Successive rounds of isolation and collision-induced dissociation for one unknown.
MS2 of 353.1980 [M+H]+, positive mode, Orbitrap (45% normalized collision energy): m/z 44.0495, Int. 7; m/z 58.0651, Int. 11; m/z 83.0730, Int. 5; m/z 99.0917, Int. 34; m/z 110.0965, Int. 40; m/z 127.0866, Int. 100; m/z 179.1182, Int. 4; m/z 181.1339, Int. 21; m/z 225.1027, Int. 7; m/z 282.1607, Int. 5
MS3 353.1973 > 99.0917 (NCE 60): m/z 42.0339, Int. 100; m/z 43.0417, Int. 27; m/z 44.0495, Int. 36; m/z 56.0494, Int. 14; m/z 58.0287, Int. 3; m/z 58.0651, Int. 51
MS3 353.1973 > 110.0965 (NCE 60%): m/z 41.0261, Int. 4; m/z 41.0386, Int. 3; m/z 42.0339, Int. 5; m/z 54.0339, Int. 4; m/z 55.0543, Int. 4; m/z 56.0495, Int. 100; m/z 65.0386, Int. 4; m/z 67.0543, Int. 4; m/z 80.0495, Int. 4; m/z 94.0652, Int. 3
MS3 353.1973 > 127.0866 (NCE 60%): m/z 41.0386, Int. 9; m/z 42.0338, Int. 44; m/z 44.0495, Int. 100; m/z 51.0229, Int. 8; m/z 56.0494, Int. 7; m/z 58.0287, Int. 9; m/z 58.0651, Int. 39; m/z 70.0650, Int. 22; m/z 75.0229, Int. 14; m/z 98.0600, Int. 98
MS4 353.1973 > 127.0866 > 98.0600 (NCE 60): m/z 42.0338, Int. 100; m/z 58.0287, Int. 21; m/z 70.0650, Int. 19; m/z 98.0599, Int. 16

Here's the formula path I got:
C20H25N4O2+ -(C15H14N2O2)-> C5H11N2+
C20H25N4O2+ -(C13H13N3O2)-> C7H12N+
C20H25N4O2+ -(C14H14N2O)-> C6H11N2O+ -(CH3N)-> C5H8NO+
Question: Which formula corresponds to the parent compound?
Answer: C20H24N4O2
Question: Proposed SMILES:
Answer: CN1CCC(N2CCC(NC(=O)c3nccc4ccccc34)CC2)C1=O
